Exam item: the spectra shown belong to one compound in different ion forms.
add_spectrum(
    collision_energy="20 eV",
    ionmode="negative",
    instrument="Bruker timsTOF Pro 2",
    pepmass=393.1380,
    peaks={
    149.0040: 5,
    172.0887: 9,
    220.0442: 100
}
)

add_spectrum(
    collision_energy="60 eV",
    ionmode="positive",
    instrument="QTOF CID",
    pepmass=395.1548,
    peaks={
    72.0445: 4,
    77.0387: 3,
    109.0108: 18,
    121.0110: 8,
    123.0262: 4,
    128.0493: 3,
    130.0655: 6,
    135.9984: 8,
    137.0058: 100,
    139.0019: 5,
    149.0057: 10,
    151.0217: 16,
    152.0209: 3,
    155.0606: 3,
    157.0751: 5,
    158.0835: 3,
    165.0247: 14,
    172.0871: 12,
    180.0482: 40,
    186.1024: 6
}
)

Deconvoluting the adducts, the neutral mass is 394.1453 from 393.1380 as [M-H]-, 394.1475 from 395.1548 as [M+H]+.
1. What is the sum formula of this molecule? C21H22N4O2S
2. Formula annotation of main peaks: from the [M+H]+ precursor, 180.0482 C9H10NOS+, 172.0871 C10H10N3+, 151.0217 C8H7OS+, 137.0058 C7H5OS+, 109.0108 C6H5S+
3. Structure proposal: Cc1cn(-c2ccccc2)nc1NC(=O)c1ccccc1SCC(=O)N(C)C
